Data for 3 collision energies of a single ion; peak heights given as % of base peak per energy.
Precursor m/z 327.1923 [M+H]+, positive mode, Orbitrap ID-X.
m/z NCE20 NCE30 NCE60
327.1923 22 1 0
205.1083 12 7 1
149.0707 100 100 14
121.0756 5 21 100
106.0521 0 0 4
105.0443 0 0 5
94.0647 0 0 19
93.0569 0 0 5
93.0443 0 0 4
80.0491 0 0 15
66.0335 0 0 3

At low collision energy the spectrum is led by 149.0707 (C8H9N2O+); at high energy, 121.0756 (C7H9N2+) takes over.
Q: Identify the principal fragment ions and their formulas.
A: 205.1083 C10H13N4O+; 149.0707 C8H9N2O+; 121.0756 C7H9N2+; 94.0647 C6H8N+; 80.0491 C5H6N+
Q: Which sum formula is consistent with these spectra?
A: C17H22N6O
Q: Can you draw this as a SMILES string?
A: c1cnc(N)nc1C1CCCN(C(=O)c2cnn(C)c2C2CC2)C1
Q: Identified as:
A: 4-[1-(5-cyclopropyl-1-methyl-1H-pyrazole-4-carbonyl)piperidin-3-yl]pyrimidin-2-amine
